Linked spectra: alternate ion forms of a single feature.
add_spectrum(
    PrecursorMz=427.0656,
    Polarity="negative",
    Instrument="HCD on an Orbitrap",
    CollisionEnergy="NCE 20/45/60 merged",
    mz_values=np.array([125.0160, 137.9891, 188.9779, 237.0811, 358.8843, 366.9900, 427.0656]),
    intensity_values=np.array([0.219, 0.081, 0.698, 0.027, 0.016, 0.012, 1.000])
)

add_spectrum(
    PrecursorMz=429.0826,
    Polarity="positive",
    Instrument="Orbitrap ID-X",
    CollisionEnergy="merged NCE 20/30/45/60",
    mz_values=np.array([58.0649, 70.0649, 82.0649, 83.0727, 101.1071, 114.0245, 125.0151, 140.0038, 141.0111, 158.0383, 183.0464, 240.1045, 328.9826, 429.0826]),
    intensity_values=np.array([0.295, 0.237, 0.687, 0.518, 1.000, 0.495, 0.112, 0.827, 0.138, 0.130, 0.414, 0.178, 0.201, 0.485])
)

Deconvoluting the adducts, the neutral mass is 428.0729 from 427.0656 as [M-H]-, 428.0753 from 429.0826 as [M+H]+.
Formula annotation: C17H21ClN4O3S2. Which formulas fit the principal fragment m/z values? from the [M+H]+ precursor, 114.0245 C4H6N2S+; 101.1071 C5H13N2+; 83.0727 C5H9N+; 82.0649 C5H8N+; 58.0649 C3H8N+. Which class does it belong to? Benzene and substituted derivatives / Benzenesulfonamides. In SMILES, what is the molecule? Cc1c(Cl)cccc1S(=O)(=O)Nc1nc(CC(=O)N2CCN(C)CC2)cs1.
